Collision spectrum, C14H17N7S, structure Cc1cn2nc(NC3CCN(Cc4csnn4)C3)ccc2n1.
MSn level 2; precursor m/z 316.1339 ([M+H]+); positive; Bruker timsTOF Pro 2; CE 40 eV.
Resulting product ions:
m/z|intensity
82.0664|11
106.0659|12
134.0721|14
149.0829|100
175.0989|23
187.0986|40
216.1250|76
230.1412|12
